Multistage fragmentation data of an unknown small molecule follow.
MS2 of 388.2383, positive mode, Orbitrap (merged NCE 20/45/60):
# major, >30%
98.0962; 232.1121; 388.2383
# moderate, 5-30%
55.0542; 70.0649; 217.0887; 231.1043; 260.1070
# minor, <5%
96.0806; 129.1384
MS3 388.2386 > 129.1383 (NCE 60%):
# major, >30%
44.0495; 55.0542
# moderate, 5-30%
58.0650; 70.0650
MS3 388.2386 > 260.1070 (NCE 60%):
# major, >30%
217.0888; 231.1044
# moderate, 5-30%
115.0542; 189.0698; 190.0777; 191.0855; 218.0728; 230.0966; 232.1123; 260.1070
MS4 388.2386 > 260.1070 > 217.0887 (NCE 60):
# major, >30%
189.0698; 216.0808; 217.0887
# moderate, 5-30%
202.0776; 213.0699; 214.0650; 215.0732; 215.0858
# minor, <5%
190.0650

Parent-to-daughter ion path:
C25H30N3O+ -(C18H13NO)-> C7H17N2+
C25H30N3O+ -(C7H16N2)-> C18H14NO+ -(C2H3O)-> C16H11N+
adduct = [M+H]+
formula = C25H29N3O
smiles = Cc1nc2ccccc2c(-c2ccccc2)c1CC(=O)N(C)C1CCN(C)CC1
